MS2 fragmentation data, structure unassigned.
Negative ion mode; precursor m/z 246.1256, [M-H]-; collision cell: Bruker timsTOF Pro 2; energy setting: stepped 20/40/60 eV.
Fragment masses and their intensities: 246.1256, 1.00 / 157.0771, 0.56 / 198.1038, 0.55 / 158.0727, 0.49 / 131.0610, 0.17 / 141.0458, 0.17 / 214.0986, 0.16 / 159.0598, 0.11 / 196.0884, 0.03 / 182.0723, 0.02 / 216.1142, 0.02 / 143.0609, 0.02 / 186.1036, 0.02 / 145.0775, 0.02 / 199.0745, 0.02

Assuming [M-H]-, subtracting the adduct gives 246.1256 + 1.0073 = 247.1329 Da for the neutral.
There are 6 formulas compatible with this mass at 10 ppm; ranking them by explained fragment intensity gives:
C13H17N3O2 +3.2 ppm, 93%
C8H17F4N3O +8.5 ppm, 23%
C8H18ClN7 +6.7 ppm, 0%
The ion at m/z 198.1038 discriminates the candidates: C13H17N3O2 gives C12H12N3-, while C8H17F4N3O offers no subformula.
The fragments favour C13H17N3O2 (+3.2 ppm; RDBE 7).
Major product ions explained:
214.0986 C12H12N3O-, loss of CH4O
198.1038 C12H12N3-, loss of CH4O2
158.0727 C9H8N3-, loss of C4H8O2
141.0458 C9H5N2-, loss of C4H11NO2
131.0610 C8H7N2-, loss of C5H9NO2
The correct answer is 2-methyl-2-[(8-methylquinazolin-4-yl)amino]propane-1,3-diol, C13H17N3O2, SMILES Cc1cccc2c(NC(C)(CO)CO)ncnc12.
